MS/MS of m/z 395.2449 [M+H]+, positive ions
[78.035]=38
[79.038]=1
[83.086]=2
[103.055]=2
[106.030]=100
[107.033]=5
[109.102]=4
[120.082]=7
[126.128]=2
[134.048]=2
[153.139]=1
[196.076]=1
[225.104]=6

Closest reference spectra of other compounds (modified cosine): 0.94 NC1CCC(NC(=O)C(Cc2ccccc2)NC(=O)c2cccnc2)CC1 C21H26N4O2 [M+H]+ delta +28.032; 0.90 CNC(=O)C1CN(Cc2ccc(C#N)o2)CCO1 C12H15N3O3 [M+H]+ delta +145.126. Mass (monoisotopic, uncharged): 394.2369. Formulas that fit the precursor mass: C20H31FN4O3 (-1.0 ppm), C23H30N4O2 (+1.9 ppm), C15H34N6O4S (+3.5 ppm), C17H35FN4O3S (-9.6 ppm); 45 CHNOPSFCl formulas within 10 ppm. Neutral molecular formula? C23H30N4O2. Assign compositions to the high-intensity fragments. 225.104 C14H13N2O+; 120.082 C8H10N+; 109.102 C8H13+; 106.030 C6H4NO+; 78.035 C5H4N+. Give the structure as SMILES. N(C(=O)c1cccnc1)C(Cc1ccccc1)C(=O)NC(CN)C1CCCCC1. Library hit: N-(2-amino-1-cyclohexylethyl)-3-phenyl-2-[(pyridin-3-yl)formamido]propanamide. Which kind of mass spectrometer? Bruker timsTOF Pro 2. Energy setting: 60 eV. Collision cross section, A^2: 201.8.
